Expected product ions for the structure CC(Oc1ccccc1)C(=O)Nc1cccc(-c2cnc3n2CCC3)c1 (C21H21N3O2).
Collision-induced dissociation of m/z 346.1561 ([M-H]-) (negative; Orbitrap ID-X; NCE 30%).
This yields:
93.034 471
199.086 238
252.113 74
274.134 999
346.155 44
